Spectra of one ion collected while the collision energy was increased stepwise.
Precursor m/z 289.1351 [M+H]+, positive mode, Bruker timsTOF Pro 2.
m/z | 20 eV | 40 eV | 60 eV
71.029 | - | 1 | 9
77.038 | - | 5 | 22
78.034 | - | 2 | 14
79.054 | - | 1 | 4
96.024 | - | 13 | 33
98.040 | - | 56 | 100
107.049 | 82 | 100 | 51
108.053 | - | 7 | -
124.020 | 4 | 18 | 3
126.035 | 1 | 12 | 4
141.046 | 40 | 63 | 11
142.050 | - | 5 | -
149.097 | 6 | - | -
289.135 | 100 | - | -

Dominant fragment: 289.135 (C16H18FN2O2+) at low energy, 98.040 (C5H5FN+) at high energy.
fragments: 141.046 C6H6FN2O+; 126.035 C6H5FNO+; 124.020 C6H3FNO+; 107.049 C7H7O+; 98.040 C5H5FN+; 96.024 C5H3FN+; 78.034 C5H4N+; 77.038 C6H5+
formula: C16H17FN2O2
smiles: c1ncc(C(=O)NC(C)CCc2ccc(O)cc2)cc1F
name: 5-fluoro-N-[4-(4-hydroxyphenyl)butan-2-yl]pyridine-3-carboxamide
